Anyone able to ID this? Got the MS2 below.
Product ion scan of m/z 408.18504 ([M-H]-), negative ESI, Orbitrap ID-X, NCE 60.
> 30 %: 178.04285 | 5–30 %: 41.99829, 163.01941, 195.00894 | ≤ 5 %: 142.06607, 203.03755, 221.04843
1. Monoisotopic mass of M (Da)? 409.1921
2. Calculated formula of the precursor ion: C24H27ClN3O-
3. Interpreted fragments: 221.04843 C11H10ClN2O-, 178.04285 C10H9ClN-, 41.99829 CNO-
4. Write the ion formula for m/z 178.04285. C10H9ClN-
5. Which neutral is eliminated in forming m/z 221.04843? C13H17N
6. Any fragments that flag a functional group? 41.99829 = cyanate
7. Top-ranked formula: C24H28ClN3O
8. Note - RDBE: 12
9. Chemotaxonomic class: Piperidines / Phenylpiperidines
10. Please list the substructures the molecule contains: amide; aniline nitrogen; benzene ring; indole; piperidine; aryl chloride
11. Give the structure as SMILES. CCc1c(C(=O)NCCc2ccc(N3CCCCC3)cc2)[nH]c2ccc(Cl)cc12
